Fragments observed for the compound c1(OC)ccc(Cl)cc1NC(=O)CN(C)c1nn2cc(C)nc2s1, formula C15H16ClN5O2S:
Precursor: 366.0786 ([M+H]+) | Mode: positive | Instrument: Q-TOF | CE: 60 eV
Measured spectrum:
86.0061,999|113.0172,538|69.0451,197 C3H5N2+|128.0320,175|167.0390,167 C6H7N4S+
156.0228,128|140.0282,101 C5H6N3S+|139.0203,95|127.0329,74|95.0604,60
181.0541,54 C7H9N4S+|106.0399,44|138.0125,43 C5H4N3S+
CCS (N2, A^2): 191.6
